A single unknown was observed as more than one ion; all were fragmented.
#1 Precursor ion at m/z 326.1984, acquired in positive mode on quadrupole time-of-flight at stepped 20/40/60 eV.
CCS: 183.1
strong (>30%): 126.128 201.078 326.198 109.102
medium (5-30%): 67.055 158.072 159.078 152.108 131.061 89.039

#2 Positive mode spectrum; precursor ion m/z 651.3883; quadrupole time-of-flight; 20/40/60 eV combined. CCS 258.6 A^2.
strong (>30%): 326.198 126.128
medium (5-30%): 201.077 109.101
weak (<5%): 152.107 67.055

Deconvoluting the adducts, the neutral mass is 325.1911 from 326.1984 as [M+H]+, 325.1905 from 651.3883 as [2M+H]+.
Q: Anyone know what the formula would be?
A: C18H23N5O
Q: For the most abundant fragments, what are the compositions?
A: from the [2M+H]+ precursor, 326.198 C18H24N5O+, 201.077 C10H9N4O+, 152.107 C9H14NO+, 126.128 C8H16N+, 109.101 C8H13+
Q: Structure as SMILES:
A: O=C(NCc1cccc(-n2cncn2)c1)N1CCCC2CCCC21
Q: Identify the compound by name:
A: N-{[3-(1H-1,2,4-triazol-1-yl)phenyl]methyl}-octahydro-1H-cyclopenta[b]pyridine-1-carboxamide
